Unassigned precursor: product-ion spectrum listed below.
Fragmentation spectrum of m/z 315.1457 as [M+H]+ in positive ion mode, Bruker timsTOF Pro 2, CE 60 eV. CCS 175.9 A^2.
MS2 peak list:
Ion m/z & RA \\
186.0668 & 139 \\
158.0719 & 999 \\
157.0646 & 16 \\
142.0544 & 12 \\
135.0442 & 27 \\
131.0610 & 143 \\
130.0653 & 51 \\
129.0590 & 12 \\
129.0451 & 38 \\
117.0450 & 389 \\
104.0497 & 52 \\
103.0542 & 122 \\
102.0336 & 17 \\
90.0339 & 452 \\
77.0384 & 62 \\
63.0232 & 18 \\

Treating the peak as [M+H]+ leaves a neutral of 315.1457 - 1.0073 = 314.1384 Da.
41 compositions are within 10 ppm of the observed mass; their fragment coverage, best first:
C16H18N4O3 +1.7 ppm, 100%
C9H15FN10O2 +6.6 ppm, 100%
C14H15FN8 -6.2 ppm, 99%
C16H18F4N2 -7.0 ppm, 99%
C14H23N2O4P -3.6 ppm, 98%
Fragment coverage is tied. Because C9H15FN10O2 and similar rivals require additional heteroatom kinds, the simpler C16H18N4O3 is chosen (+1.7 ppm; RDBE 10).
With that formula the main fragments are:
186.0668 C10H8N3O+, loss of C6H11NO2
158.0719 C9H8N3+, loss of C7H11NO3
130.0653 C9H8N+, loss of C7H11N3O3
129.0451 C8H5N2+, loss of C8H14N2O3
104.0497 C7H6N+, loss of C9H13N3O3
90.0339 C6H4N+, loss of C10H15N3O3
77.0384 C6H5+, loss of C10H14N4O3; phenyl
Fragment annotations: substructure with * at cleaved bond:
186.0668 *C(=O)c1ccc(-c2nnc(C)[nH]2)cc1
158.0719 *c1ccc(-c2nnc(C)[nH]2)cc1
77.0384 *c1ccc(*)cc1
What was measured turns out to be c1cc(C(=O)N2CCCC(C(=O)O)C2)ccc1-c1nnc(C)[nH]1, i.e. C16H18N4O3.
